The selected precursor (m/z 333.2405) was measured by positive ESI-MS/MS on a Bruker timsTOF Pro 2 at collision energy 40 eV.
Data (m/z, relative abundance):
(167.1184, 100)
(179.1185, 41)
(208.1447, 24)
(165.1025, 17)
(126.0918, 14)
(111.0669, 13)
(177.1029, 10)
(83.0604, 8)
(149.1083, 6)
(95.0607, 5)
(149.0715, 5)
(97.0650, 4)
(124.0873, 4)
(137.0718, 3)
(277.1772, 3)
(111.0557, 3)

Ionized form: [M+H]+. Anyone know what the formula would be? C17H28N6O. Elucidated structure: Cn1ccnc1C1OCCCC1CNCc1ncnn1C(C)(C)C.
